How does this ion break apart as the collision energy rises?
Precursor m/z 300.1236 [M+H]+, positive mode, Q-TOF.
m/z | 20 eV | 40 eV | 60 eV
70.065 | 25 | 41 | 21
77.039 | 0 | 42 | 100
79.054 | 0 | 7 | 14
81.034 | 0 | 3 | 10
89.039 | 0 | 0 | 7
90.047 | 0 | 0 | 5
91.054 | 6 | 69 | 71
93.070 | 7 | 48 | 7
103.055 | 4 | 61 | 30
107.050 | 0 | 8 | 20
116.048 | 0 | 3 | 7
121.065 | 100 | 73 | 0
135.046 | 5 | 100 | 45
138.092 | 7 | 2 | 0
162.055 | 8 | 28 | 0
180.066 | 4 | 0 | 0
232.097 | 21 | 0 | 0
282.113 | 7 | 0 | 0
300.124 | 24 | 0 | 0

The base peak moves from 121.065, C8H9O+, at the lowest energy to 77.039, C6H5+, at the highest.
Fragments	232.097 C13H14NO3+; 162.055 C9H8NO2+; 135.046 C8H7O2+; 121.065 C8H9O+; 107.050 C7H7O+; 103.055 C8H7+; 93.070 C7H9+; 91.054 C7H7+
Formula	C17H17NO4
Smiles	o1cccc1C1CCCN1C(=O)Cc1cccc(C(=O)O)c1
